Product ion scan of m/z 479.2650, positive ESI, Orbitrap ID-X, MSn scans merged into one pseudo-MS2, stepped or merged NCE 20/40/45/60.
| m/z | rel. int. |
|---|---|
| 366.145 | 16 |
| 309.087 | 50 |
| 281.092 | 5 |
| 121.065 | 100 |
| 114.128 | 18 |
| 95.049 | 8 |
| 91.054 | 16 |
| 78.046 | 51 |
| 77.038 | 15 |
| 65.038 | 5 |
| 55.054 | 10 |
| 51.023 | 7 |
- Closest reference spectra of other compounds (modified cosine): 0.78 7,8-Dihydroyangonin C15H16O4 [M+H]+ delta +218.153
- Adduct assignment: [M+H]+
- Formula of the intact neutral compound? C27H34N4O4
- Fragment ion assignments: 366.145 C20H20N3O4+, 309.087 C17H13N2O4+, 121.065 C8H9O+, 114.128 C7H16N+, 78.046 C6H6+
- Deduced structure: C1CCN(CCCNC(=O)c2ccc3c(=O)n(Cc4ccc(OC)cc4)c(=O)[nH]c3c2)C(CC)C1
- Compound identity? N-(3-(2-ethylpiperidin-1-yl)propyl)-3-(4-methoxybenzyl)-2,4-dioxo-1,2,3,4-tetrahydroquinazoline-7-carboxamide
